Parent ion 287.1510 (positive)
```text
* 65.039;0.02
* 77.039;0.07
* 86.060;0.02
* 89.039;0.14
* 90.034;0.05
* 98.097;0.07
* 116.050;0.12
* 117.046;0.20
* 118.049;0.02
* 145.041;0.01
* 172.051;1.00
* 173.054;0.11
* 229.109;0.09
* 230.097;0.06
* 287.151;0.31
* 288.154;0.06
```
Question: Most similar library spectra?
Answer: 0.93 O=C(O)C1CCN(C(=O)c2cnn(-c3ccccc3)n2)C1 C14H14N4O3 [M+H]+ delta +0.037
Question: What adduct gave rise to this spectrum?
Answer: [M+H]+
Question: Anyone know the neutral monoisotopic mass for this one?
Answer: 286.1430
Question: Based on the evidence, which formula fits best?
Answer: C15H18N4O2
Question: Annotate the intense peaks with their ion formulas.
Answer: 230.097 C12H12N3O2+, 229.109 C12H13N4O+, 172.051 C9H6N3O+, 98.097 C6H12N+, 77.039 C6H5+
Question: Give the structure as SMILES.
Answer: CC1CN(C(=O)c2cnn(-c3ccccc3)n2)C(C)CO1
Question: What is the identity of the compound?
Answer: 2,5-dimethyl-4-(2-phenyl-2H-1,2,3-triazole-4-carbonyl)morpholine
Question: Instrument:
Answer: Bruker timsTOF Pro 2
Question: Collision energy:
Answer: 20/40/60 eV combined
Question: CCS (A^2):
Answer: 166.9
